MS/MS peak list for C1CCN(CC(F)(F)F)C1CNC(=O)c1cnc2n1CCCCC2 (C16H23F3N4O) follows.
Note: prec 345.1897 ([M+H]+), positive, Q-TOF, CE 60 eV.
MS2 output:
big peaks, above 30% of base peak:
121.040 [C6H5N2O+]	121.077	163.087 [C9H11N2O+]
mid-size peaks, 5-30%:
107.024 [C5H3N2O+]	110.022 [C3H3F3N+]	136.100	137.108 [C8H13N2+]	166.084 [C7H11F3N+]
CCS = 179.2
